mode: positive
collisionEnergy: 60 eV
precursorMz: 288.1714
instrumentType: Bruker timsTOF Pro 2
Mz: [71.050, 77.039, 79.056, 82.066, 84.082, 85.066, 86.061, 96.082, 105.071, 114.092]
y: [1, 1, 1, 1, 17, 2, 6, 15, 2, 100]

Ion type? [M+H]+
Deduce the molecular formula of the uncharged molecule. C16H21N3O2
Can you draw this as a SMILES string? c1cccc(C)c1Cc1noc(CN2CCCC(O)C2)n1
